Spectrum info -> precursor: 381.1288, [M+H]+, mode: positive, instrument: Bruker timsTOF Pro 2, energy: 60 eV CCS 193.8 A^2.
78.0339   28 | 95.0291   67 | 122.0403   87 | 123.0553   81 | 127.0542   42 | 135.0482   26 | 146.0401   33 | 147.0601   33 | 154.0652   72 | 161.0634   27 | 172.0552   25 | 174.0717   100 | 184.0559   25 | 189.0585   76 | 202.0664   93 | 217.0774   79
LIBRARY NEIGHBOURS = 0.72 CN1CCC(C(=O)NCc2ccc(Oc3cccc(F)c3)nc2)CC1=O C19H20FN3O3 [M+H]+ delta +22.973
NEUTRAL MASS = 380.1206
CANDIDATE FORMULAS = C17H26ClFO4S (-2.4 ppm), C18H21FN2O4S (+2.4 ppm), C17H29ClO3S2 (-8.3 ppm); 144 CHNOPSFCl formulas within 10 ppm
FORMULA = C18H21FN2O4S
FRAGMENTS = 217.0774 C12H10FN2O+; 202.0664 C12H9FNO+; 174.0717 C11H9FN+; 161.0634 C7H13O2S+; 154.0652 C11H8N+; 123.0553 C6H7N2O+; 95.0291 C6H4F+; 78.0339 C5H4N+
SMILES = O=S(=O)(CCC1CCCO1)NCc1ccc(Oc2cccc(F)c2)nc1
